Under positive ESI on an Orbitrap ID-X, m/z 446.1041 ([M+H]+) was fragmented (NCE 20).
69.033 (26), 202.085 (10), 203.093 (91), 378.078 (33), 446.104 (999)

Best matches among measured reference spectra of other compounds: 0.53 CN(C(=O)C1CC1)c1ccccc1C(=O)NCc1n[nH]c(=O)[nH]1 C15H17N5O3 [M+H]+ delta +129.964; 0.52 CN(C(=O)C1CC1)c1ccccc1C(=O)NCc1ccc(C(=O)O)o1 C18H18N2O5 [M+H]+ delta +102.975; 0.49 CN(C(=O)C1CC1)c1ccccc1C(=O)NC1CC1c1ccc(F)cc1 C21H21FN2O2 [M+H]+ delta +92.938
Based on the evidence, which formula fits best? C20H20ClN5O3S
Fragment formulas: 378.078 C16H17ClN5O2S+; 203.093 C10H11N4O+
functional_groups: sulfonamide, benzene ring, pyridine, piperazine, aryl chloride
SMILES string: O=S(=O)(c1cccc(Cl)c1)N1CCN(c2ccc(-c3noc(C4CC4)n3)cn2)CC1
